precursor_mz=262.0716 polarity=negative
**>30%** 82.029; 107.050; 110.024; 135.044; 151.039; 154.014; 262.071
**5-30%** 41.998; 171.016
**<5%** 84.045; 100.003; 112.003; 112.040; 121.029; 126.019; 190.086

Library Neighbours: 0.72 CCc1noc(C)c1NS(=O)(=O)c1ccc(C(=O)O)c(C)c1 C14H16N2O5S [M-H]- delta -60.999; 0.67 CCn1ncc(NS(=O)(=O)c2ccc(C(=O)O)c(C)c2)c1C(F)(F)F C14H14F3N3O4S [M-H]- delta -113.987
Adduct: [M-H]-
Formula: C13H13NO5
Smiles: O=C(O)C1CCC(=O)N1C(=O)OCc1ccccc1
Instrument: Orbitrap ID-X
Collision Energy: 20% (normalized)
